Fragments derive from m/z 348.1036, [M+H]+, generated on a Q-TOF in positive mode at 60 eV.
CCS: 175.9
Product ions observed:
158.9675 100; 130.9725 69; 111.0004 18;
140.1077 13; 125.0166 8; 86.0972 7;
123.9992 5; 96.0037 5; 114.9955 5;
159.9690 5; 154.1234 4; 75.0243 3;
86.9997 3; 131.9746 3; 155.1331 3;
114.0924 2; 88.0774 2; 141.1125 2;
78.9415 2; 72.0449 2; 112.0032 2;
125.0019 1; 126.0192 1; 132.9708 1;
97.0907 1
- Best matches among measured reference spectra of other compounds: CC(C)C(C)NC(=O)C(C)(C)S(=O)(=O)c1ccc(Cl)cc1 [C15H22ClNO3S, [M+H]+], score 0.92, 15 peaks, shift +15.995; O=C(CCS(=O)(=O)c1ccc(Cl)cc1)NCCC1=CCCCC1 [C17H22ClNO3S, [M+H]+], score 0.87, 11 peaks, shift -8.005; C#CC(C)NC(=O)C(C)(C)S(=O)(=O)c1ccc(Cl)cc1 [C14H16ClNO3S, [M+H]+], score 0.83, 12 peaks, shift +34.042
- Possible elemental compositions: C16H17F4NOS (-1.1 ppm), C15H22ClNO4S (+1.5 ppm), C11H22ClNO9 (-5.7 ppm), C19H14ClN5 (+7.3 ppm); 87 CHNOPSFCl formulas within 10 ppm
- Suggest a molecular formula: C15H22ClNO4S
- Structure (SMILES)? CC(CO)C(C)NC(=O)C(C)(C)S(=O)(=O)c1ccc(Cl)cc1
